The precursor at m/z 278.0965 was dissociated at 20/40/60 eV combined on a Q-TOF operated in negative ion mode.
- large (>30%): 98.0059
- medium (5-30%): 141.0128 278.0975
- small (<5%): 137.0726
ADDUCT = [M-H]-
FORMULA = C13H17N3O2S
GROUPS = amide; thiazole
SMILES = CCC(NC(=O)c1cnc(C)s1)c1c(C)noc1C
